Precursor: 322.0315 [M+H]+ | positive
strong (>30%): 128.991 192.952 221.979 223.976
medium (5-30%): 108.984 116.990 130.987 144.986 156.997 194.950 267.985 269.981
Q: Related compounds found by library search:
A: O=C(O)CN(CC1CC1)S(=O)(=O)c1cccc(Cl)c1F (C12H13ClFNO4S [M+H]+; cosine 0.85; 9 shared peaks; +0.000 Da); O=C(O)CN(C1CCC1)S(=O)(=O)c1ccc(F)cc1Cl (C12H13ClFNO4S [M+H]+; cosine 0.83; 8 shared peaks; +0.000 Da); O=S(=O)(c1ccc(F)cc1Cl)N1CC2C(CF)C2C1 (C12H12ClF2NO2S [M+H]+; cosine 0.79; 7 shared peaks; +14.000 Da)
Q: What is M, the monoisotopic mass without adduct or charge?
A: 321.0238
Q: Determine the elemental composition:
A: C12H13ClFNO4S
Q: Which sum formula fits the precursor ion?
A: C12H14ClFNO4S+
Q: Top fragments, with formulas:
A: 221.979 C7H6ClFNO2S+; 192.952 C6H3ClFO2S+; 128.991 C6H3ClF+
Q: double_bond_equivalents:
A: 6
Q: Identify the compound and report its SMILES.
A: O=C(O)CN(CC1CC1)S(=O)(=O)c1ccc(F)cc1Cl
Q: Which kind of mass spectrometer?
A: Bruker timsTOF Pro 2
Q: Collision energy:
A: 20/40/60 eV combined
Q: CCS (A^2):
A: 162.9
